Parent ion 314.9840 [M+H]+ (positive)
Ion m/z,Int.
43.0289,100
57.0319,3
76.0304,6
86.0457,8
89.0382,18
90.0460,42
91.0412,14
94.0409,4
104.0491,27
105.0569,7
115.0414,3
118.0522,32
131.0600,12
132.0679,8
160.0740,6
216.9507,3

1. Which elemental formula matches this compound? C8H7IN6
2. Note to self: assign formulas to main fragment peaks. 105.0569 C7H7N+; 104.0491 C7H6N+; 89.0382 C7H5+; 86.0457 CH4N5+; 76.0304 C6H4+
3. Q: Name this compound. N-(5-amino-1H-tetraazol-1-yl)-N-(3-iodobenzylidene)amine
4. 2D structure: Nc1nnnn1N=Cc1cccc(I)c1
5. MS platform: Orbitrap ID-X
6. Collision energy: NCE 60%
